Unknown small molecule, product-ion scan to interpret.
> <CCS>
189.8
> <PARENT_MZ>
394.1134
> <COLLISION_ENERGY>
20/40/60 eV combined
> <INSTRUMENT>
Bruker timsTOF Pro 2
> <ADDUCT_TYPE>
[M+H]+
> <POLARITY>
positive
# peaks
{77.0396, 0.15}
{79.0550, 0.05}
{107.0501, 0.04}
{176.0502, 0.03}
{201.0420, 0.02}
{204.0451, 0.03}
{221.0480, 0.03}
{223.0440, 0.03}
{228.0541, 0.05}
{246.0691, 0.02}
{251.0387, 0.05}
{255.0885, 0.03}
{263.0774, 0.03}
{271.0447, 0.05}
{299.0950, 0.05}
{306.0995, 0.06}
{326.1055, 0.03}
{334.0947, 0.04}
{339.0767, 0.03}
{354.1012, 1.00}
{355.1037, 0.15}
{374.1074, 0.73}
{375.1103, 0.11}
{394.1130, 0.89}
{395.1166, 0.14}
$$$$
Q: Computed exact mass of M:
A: 393.1049
Q: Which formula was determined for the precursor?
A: C17H15F3N5O3+
Q: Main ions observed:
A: 374.1074 C17H14F2N5O3+, 354.1012 C17H13FN5O3+, 271.0447 C10H6F3N4O2+
Q: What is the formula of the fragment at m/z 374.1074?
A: C17H14F2N5O3+
Q: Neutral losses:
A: FH (hydrogen fluoride) to 374.1074
Q: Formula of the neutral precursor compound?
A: C17H14F3N5O3
Q: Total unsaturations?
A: 12
Q: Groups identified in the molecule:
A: amide, phenol, methoxy, benzene ring, pyrazole, trifluoromethyl
Q: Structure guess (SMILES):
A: COc1ccc(-n2ncc(C(=O)Nc3ccc(O)c(C)c3)c2C(F)(F)F)nn1
